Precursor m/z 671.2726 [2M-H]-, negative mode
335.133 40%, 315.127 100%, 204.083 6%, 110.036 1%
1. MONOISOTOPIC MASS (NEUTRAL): 336.1398
2. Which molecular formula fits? C16H18F2N4O2
3. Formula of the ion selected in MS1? C32H35F4N8O4-
4. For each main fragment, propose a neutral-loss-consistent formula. 335.133 C16H17F2N4O2-; 315.127 C16H16FN4O2-
5. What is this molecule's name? 1-(2,4-difluorophenyl)-N-[2-(5-oxo-4,5-dihydro-1H-1,2,4-triazol-3-yl)ethyl]cyclopentane-1-carboxamide
6. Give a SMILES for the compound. O=C(NCCc1n[nH]c(=O)[nH]1)C1(c2ccc(F)cc2F)CCCC1
7. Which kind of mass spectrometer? Bruker timsTOF Pro 2
8. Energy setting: 40 eV
9. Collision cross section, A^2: 240.8
